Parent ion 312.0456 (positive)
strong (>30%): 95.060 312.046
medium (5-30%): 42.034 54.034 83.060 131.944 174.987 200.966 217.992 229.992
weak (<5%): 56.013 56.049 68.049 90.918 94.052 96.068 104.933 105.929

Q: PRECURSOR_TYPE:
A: [M+H]+
Q: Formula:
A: C11H14BrN5O
Q: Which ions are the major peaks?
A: 200.966 C6H6BrN2O+; 174.987 C5H8BrN2+; 95.060 C5H7N2+; 83.060 C4H7N2+; 42.034 C2H4N+
Q: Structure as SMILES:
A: Cc1nn(C)c(C(=O)NCc2cnn(C)c2)c1Br
Q: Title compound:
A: 4-bromo-1,3-dimethyl-N-[(1-methyl-1H-pyrazol-4-yl)methyl]-1H-pyrazole-5-carboxamide
Q: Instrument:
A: Orbitrap ID-X, MSn scans merged into one pseudo-MS2
Q: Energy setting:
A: stepped or merged NCE 20/30/40/60
